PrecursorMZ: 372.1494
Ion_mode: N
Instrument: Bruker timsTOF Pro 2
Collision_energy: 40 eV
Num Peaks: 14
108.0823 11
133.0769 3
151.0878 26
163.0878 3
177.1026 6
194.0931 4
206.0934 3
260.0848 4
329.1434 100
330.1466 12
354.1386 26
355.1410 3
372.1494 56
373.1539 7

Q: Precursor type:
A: [M-H]-
Q: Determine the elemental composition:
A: C20H24ClN3O2
Q: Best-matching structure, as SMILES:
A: CCc1c(C(=O)N2CCC(c3ccc(Cl)cc3)CC2)[nH]c(C)c1C(N)=O
Q: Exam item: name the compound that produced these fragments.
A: 5-[4-(4-chlorophenyl)piperidine-1-carbonyl]-4-ethyl-2-methyl-1H-pyrrole-3-carboxamide
